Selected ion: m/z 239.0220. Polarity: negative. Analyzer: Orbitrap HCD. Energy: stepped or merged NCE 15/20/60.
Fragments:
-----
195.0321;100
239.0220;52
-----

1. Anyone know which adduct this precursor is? [M-H]-
2. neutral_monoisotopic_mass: 240.0302
3. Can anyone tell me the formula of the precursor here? C10H8ClN2O3-
4. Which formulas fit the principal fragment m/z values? 195.0321 C9H8ClN2O-
5. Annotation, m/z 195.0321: C9H8ClN2O-
6. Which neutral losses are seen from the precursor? CO2 (carbon dioxide) to 195.0321
7. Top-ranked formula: C10H9ClN2O3
8. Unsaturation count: 7
9. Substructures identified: carboxylic acid, urea, benzene ring, aryl chloride
10. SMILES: O=C(O)c1cc(N2CCNC2=O)ccc1Cl
